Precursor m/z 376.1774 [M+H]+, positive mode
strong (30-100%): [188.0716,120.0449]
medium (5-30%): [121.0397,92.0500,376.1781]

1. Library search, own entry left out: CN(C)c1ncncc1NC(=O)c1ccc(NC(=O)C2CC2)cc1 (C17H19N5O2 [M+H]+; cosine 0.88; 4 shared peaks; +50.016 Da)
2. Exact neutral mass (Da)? 375.1695
3. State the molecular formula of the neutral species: C21H21N5O2
4. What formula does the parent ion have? C21H22N5O2+
5. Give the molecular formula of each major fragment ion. 188.0716 C11H10NO2+; 120.0449 C7H6NO+; 92.0500 C6H6N+
6. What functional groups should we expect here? amide, benzene ring
7. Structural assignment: C1(C(=O)Nc2ccc(C(=O)Nc3ccccc3-c3nc(CC)n[nH]3)cc2)CC1
8. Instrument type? Bruker timsTOF Pro 2
9. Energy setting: 20/40/60 eV combined
10. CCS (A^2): 198.2
